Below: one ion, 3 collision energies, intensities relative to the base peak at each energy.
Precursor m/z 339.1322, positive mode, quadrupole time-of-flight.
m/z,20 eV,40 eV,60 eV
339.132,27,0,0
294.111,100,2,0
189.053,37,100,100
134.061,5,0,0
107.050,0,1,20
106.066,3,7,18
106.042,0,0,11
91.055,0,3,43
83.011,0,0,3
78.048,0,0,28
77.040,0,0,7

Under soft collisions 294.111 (C16H15F3NO+) leads; under hard collisions 189.053 (C9H8F3O+) leads.
{"adduct": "[M+H]+", "formula": "C17H17F3N2O2", "smiles": "NC(=O)C(NCc1cccc(OCC(F)(F)F)c1)c1ccccc1"}
